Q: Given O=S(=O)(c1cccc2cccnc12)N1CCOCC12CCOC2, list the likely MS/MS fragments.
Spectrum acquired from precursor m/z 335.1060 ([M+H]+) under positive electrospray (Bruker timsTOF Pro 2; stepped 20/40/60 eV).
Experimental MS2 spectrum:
335.107 999 C16H19N2O4S+
128.051 647 C9H6N+
83.050 238 C5H7O+
192.012 212 C9H6NO2S+
235.055 137 C11H11N2O2S+
253.065 71 C11H13N2O3S+
101.039 63
176.017 48 C9H6NOS+
265.065 32 C12H13N2O3S+
77.040 21 C6H5+
